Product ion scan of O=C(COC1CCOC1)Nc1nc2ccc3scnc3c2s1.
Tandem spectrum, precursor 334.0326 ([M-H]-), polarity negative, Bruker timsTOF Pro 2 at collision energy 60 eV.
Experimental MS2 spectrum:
30-100% | 145.994 173.005 178.974 204.978 205.986 [C8H4N3S2-]
5-30% | 140.026 176.959 203.970 [C8H2N3S2-] 206.978
0-5% | 81.976 177.967
Ion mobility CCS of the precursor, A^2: 179.0
